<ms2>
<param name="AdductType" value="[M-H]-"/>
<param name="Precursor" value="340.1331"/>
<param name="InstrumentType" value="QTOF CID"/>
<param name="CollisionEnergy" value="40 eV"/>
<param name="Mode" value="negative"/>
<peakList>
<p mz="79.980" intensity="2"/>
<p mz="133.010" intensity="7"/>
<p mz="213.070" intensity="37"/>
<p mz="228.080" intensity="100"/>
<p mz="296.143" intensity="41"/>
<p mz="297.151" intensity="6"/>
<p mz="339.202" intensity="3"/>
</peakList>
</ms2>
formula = C15H23N3O4S
neutral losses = CO2 (carbon dioxide) to 296.143
name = 1-[(3-cyclopentyl-1-methyl-1H-pyrazol-4-yl)sulfonyl]piperidine-3-carboxylic acid
smiles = Cn1cc(S(=O)(=O)N2CCCC(C(=O)O)C2)c(C2CCCC2)n1
